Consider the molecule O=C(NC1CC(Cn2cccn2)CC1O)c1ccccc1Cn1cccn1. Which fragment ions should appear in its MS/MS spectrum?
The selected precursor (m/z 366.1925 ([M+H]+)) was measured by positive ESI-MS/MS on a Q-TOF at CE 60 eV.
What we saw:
**STRONG (over 30%)** 69.0452 [C3H5N2+]; 77.0391 [C6H5+]; 79.0548 [C6H7+]; 116.0497 [C8H6N+]; 130.0655 [C9H8N+]; 134.0605 [C8H8NO+]; 140.0496 [C10H6N+]; 157.0765 [C10H9N2+]; 158.0608 [C10H8NO+]; 185.0715 [C11H9N2O+]
**MEDIUM (5 to 30%)** 89.0388 [C7H5+]; 91.0544 [C7H7+]; 97.0651 [C6H9O+]; 103.0544 [C8H7+]; 128.0624; 131.0492 [C9H7O+]
Ion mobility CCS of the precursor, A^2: 189.5
